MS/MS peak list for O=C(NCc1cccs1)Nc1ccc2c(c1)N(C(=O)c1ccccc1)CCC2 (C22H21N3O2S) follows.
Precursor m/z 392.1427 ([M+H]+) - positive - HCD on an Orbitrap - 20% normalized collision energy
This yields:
strong (>30%): 97.0105 [C5H5S+]
medium (5-30%): 291.1132 [C18H15N2O2+] 308.1395 [C18H18N3O2+] 349.1368 375.1161 [C22H19N2O2S+]
weak (<5%): 105.0334 [C7H5O+] 265.1336 392.1425 [C22H22N3O2S+]
